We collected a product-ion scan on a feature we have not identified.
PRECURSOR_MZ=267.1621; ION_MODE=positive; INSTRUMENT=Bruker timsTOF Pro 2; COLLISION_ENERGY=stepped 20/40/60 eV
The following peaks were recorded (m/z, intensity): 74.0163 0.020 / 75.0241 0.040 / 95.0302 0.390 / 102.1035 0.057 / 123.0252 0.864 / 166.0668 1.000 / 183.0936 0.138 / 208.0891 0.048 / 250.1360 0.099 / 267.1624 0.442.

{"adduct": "[M+H]+", "neutral_mass": "266.1543", "fragments": "250.1360 C13H17FN3O+, 208.0891 C10H11FN3O+, 166.0668 C9H9FNO+, 123.0252 C7H4FO+, 102.1035 C4H12N3+, 95.0302 C6H4F+", "neutral_losses": "H3N (ammonia) to 250.1360", "formula": "C13H19FN4O", "smiles": "CC(C)NC(N)=NCCNC(=O)c1ccc(F)cc1"}
